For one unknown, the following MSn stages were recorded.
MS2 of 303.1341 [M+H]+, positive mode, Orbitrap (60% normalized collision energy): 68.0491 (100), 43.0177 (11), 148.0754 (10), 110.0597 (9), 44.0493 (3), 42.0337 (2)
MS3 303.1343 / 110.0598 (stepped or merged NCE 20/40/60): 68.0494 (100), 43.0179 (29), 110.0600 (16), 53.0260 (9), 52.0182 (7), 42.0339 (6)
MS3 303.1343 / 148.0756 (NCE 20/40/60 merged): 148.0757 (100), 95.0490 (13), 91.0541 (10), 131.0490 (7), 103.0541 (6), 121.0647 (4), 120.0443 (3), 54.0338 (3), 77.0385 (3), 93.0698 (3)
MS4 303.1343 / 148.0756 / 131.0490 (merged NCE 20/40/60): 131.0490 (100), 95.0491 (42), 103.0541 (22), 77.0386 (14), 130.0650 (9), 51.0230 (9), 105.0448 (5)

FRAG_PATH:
C16H19N2O4+, minus C10H11NO3 gives C6H8NO+
C16H19N2O4+, minus C7H9NO3 gives C9H10NO+, minus H3N gives C9H7O+
FORMULA: C16H18N2O4
SMILES: c12ccccc1C(C(=O)O)N(Cc1c(C)noc1C)CCO2
